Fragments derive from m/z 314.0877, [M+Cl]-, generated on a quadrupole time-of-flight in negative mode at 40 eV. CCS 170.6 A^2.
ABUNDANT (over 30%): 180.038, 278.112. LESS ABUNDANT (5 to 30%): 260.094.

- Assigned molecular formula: C14H15F2N3O
- Identified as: 2-{[(6,7-difluoroquinoxalin-2-yl)amino]methyl}cyclopentan-1-ol
- Translate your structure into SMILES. OC1CCCC1CNc1cnc2cc(F)c(F)cc2n1
